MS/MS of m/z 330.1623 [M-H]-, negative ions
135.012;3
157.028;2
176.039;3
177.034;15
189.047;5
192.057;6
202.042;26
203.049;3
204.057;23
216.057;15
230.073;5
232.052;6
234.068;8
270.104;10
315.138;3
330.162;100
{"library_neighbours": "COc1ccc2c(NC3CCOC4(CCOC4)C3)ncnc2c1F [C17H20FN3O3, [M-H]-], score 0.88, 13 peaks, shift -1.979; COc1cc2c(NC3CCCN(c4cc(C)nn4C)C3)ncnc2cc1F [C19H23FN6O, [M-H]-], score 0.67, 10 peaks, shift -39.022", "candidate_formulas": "C18H22FN3O2 (-0.1 ppm), C10H26FN5O4S (+1.9 ppm), C13H25F4N3S (-2.9 ppm), C12H28Cl2FN5 (-3.0 ppm); 16 CHNOPSFCl formulas within 5 ppm", "formula": "C18H22FN3O2", "fragments": "270.104 C15H13FN3O-; 216.057 C11H7FN3O-; 204.057 C10H7FN3O-; 202.042 C10H5FN3O-; 189.047 C10H6FN2O-", "smiles": "COc1ccc2c(NC3CCOC4(CCCC4)C3)ncnc2c1F", "instrument": "Orbitrap ID-X", "collision_energy": "NCE 20/45/60 merged"}
